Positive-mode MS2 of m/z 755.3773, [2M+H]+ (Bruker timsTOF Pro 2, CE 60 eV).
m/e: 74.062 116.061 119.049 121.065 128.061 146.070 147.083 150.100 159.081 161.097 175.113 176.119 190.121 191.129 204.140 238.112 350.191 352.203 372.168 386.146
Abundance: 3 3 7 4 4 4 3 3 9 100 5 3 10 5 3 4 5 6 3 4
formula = C21H23N5O2
smiles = COc1cccc(C2CC(N(C)C(=O)Cn3nnc(-c4ccccc4)n3)C2)c1
